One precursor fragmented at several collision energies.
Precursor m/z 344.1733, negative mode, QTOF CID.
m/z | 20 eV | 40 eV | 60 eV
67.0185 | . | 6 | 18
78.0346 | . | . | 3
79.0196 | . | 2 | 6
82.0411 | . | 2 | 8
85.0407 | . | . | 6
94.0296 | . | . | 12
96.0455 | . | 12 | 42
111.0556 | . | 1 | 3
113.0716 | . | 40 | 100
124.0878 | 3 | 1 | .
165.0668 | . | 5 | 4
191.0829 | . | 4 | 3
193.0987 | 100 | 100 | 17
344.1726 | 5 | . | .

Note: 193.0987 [C10H13N2O2-] is the top peak at low CE, replaced by 113.0716 [C5H9N2O-] once the energy is high.
Which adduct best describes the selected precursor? [M-H]-
Exercise: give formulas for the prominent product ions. 193.0987 C10H13N2O2-; 113.0716 C5H9N2O-; 96.0455 C5H6NO-; 94.0296 C5H4NO-; 67.0185 C4H3O-
Predicted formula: C17H23N5O3
Annotated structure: CCCn1nccc1NC(=O)N1CCCC1C(=O)NCc1ccco1
What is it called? N2-[(furan-2-yl)methyl]-N1-(1-propyl-1H-pyrazol-5-yl)pyrrolidine-1,2-dicarboxamide
